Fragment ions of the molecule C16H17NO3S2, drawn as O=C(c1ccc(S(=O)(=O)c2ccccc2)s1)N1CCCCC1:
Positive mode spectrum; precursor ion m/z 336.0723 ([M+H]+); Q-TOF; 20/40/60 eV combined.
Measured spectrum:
m/z  height
336.073  1.00
250.984  0.54
125.006  0.52
97.011  0.27
77.039  0.10
252.980  0.06
